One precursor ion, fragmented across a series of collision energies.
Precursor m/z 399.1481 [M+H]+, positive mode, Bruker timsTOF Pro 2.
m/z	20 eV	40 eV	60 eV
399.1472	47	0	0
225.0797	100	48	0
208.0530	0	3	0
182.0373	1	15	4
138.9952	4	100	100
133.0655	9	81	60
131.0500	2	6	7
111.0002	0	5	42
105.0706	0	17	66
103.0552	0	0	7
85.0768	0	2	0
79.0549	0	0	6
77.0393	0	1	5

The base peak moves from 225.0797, C11H14ClN2O+, at the lowest energy to 138.9952, C7H4ClO+, at the highest.
Which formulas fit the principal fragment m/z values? 225.0797 C11H14ClN2O+, 182.0373 C9H9ClNO+, 138.9952 C7H4ClO+, 133.0655 C9H9O+, 111.0002 C6H4Cl+, 105.0706 C8H9+. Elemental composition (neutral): C22H23ClN2O3. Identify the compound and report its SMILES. O=C(CC1CCOc2ccccc21)N1CCN(C(=O)c2cccc(Cl)c2)CC1. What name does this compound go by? 1-[4-(3-chlorobenzoyl)piperazin-1-yl]-2-(3,4-dihydro-2H-1-benzopyran-4-yl)ethan-1-one.
